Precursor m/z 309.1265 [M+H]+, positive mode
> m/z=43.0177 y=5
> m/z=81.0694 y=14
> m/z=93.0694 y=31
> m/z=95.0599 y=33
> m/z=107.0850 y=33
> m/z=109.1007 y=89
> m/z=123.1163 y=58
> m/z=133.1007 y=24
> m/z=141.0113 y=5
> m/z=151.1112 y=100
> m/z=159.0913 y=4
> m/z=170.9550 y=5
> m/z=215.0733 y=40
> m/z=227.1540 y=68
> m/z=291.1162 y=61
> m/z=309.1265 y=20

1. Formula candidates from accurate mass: C15H20N2O3S (-0.8 ppm), C16H13FN6 (+2.1 ppm), C23H16O (-2.9 ppm), C15H18ClFN4 (-3.8 ppm), C12H21FN2O4S (-4.5 ppm); 21 CHNOPSFCl formulas within 5 ppm
2. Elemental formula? C15H20N2O3S
3. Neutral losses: H2O (water) to 291.1162
4. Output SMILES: CC1(C)C2CCC1(CS(=O)(=O)Nc1ccccn1)C(=O)C2
5. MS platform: Orbitrap ID-X
6. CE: 30% (normalized)
